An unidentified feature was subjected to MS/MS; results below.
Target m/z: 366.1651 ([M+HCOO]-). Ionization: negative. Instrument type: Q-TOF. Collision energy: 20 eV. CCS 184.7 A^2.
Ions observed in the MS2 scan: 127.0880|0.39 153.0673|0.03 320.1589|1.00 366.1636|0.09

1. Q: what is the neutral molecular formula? C14H22F3N3O2
2. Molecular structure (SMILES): O=C(CNC(=O)NC1CCC(C(F)(F)F)CC1)NCC1CC1
